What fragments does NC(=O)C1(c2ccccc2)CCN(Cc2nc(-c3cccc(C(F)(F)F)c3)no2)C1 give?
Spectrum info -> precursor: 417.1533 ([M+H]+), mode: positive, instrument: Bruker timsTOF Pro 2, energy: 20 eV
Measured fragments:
dominant	203.1186 / 417.1536 [C21H20F3N4O2+]
intermediate	372.1306 [C20H17F3N3O+]
